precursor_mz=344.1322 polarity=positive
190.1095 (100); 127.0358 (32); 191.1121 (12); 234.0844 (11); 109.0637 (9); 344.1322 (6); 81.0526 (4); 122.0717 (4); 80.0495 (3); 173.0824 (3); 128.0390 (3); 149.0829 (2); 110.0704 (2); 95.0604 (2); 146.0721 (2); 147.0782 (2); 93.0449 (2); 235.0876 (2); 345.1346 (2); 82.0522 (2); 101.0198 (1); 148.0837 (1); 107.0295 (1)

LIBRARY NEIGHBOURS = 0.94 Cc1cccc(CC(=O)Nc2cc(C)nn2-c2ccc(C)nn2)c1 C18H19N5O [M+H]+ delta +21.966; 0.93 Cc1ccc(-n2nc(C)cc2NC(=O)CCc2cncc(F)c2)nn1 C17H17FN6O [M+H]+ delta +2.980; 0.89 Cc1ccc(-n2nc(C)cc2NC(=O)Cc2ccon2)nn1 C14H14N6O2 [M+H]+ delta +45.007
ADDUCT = [M+H]+
NEUTRAL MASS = 343.1245
CANDIDATE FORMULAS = C17H15F2N5O (+1.3 ppm), C16H20ClF2N3O (-4.0 ppm), C16H25NO3S2 (-7.8 ppm), C12H22FNO9 (-8.6 ppm); 63 CHNOPSFCl formulas within 10 ppm
FORMULA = C17H15F2N5O
RDBE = 12
GROUPS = amide, benzene ring, pyrazole, aryl fluoride
SMILES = n1nc(C)ccc1-n1nc(C)cc1NC(=O)Cc1cc(F)ccc1F
INSTRUMENT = Bruker timsTOF Pro 2
COLLISION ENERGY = 20/40/60 eV combined
CCS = 176.8
